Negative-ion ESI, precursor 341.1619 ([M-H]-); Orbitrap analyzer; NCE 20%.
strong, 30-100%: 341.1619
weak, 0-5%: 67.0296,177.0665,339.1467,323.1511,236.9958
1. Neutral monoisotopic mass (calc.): 342.1692
2. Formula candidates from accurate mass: C18H22N4O3 (0.0 ppm), C17H30Cl2F2 (-0.3 ppm), C9H24FN8O3P (-0.4 ppm), C12H23N8O2P (+3.0 ppm), C17H26O7 (+3.9 ppm); 25 CHNOPSFCl formulas within 5 ppm
3. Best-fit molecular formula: C18H22N4O3
4. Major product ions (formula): 67.0296 C3H3N2-
5. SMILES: O=C(NC1CC(Cn2cccn2)CC1O)c1cnc2c(c1)CCCO2
6. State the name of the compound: rac-N-[(1R,2R)-2-hydroxy-4-[(1H-pyrazol-1-yl)methyl]cyclopentyl]-2H,3H,4H-pyrano[2,3-b]pyridine-6-carboxamide
